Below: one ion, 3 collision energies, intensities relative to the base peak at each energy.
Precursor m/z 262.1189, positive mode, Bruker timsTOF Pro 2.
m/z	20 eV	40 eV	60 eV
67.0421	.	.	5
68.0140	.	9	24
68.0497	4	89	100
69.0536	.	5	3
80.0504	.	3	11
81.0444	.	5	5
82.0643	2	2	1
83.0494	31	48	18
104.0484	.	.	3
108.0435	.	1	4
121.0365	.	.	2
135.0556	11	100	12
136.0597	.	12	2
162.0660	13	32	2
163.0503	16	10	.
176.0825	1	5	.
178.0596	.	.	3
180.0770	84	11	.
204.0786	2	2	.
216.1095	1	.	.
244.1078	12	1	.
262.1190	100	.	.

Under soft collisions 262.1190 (C13H16N3O3+) leads; under hard collisions 68.0497 (C4H6N+) leads.
Which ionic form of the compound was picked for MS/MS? [M+H]+. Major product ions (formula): 244.1078 C13H14N3O2+; 180.0770 C8H10N3O2+; 163.0503 C8H7N2O2+; 162.0660 C8H8N3O+; 135.0556 C7H7N2O+; 83.0494 C5H7O+; 80.0504 C5H6N+; 68.0497 C4H6N+. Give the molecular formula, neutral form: C13H15N3O3. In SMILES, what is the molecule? C=C1COCC1NC(=O)c1cc(=O)[nH]c(C2CC2)n1. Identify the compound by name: 2-cyclopropyl-N-(4-methylideneoxolan-3-yl)-6-oxo-1,6-dihydropyrimidine-4-carboxamide.
